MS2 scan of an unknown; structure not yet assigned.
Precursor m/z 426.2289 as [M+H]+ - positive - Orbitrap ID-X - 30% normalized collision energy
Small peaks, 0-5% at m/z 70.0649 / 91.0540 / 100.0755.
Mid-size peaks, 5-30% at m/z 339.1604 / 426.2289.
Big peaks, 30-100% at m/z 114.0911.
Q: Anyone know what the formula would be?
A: C26H27N5O
Q: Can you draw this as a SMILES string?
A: Cc1c(Cc2ccccc2)c(NCCN2CCOCC2)n2c(nc3ccccc32)c1C#N
